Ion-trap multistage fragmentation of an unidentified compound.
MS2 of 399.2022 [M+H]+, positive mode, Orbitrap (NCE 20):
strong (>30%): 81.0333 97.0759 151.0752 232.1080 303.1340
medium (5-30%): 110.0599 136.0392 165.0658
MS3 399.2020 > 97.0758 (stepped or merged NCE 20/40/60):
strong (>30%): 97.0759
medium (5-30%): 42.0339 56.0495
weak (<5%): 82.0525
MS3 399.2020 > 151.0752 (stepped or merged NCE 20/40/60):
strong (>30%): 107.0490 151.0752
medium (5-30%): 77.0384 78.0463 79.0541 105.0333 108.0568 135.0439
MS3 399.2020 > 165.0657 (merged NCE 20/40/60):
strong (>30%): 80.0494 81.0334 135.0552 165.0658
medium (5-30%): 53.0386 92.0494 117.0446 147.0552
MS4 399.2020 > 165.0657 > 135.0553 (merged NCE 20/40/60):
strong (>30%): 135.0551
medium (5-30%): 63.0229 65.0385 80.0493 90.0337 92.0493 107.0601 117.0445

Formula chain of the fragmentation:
C21H27N4O4+ -(C16H18N2O4)-> C5H9N2+
C21H27N4O4+ -(C12H16N4O2)-> C9H11O2+
C21H27N4O4+ -(C13H18N2O2)-> C8H9N2O2+ -(CH2O)-> C7H7N2O+
{"formula": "C21H26N4O4", "smiles": "N(Cc1ccc(OC)c(OC)c1)C(=O)NCC(c1ccco1)n1nc(C)cc1C"}
